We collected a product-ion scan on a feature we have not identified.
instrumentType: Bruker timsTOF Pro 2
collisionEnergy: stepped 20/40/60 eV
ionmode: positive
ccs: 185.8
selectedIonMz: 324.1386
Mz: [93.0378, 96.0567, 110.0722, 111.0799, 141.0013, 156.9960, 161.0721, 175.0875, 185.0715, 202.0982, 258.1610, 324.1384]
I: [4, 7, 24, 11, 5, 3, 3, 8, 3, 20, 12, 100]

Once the [M+H]+ adduct is accounted for, M = 324.1386 - 1.0073 = 323.1313 Da.
Mass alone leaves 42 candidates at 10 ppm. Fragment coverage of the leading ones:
C12H22FN3O4S -0.6 ppm, 97%
C13H26NO4PS -2.1 ppm, 100%
C15H21N3O3S +3.0 ppm, 100%
Fragment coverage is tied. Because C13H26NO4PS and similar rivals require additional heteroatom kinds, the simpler C15H21N3O3S is chosen (+3.0 ppm; RDBE 7).
Fragment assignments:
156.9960 C6H5O3S+, loss of C9H17N3
141.0013 C6H5O2S+, loss of C9H17N3O
110.0722 C5H8N3+, loss of C10H14O3S
96.0567 C4H6N3+, loss of C11H16O3S
Pretty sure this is N-(3,4-dimethyl-1H-pyrazol-5-yl)-4-(2-methylpropoxy)benzene-1-sulfonamide, C15H21N3O3S, SMILES Cc1n[nH]c(NS(=O)(=O)c2ccc(OCC(C)C)cc2)c1C.
